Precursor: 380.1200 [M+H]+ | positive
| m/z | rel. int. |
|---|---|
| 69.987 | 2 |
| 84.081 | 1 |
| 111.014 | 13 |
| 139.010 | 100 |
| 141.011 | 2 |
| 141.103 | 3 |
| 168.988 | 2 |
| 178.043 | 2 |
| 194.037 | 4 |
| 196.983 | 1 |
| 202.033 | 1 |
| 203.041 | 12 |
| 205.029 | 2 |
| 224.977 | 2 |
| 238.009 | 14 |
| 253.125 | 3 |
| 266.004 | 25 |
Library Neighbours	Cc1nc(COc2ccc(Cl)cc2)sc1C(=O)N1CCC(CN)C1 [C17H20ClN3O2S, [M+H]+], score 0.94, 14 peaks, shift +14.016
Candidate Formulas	C18H22ClN3O2S (+1.6 ppm), C9H23Cl2N7O5 (-2.8 ppm), C16H13N9O3 (-3.7 ppm), C13H20Cl2FN7O (+9.7 ppm); 126 CHNOPSFCl formulas within 10 ppm
Formula	C18H22ClN3O2S
Rdbe	9
Smiles	CNCC1CCN(C(=O)c2sc(COc3ccc(Cl)cc3)nc2C)C1
Instrument	Bruker timsTOF Pro 2
Collision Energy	40 eV
Ccs	195.1
